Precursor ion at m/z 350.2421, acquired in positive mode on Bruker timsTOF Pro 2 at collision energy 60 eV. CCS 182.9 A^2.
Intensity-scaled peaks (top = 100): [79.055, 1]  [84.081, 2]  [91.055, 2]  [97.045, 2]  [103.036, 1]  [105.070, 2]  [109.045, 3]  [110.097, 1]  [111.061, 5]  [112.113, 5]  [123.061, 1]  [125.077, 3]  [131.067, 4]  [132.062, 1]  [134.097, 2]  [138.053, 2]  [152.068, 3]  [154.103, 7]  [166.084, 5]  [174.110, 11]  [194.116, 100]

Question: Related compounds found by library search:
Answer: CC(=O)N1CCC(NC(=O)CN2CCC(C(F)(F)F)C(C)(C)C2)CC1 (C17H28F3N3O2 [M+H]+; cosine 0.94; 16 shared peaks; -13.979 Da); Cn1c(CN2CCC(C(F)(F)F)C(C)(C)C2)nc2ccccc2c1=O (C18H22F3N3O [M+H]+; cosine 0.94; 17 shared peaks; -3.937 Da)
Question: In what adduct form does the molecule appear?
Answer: [M+H]+
Question: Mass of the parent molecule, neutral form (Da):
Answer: 349.2341
Question: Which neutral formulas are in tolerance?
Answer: C17H30F3N3O (+2.1 ppm), C15H27N9O (+2.8 ppm), C17H36ClN3S (+8.5 ppm); 16 CHNOPSFCl formulas within 10 ppm
Question: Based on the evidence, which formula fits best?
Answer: C17H30F3N3O
Question: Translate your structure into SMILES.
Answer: CCN1CCC(NC(=O)CN2CCC(C(F)(F)F)C(C)(C)C2)CC1
Question: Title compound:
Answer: 2-[3,3-dimethyl-4-(trifluoromethyl)piperidin-1-yl]-N-(1-ethylpiperidin-4-yl)acetamide
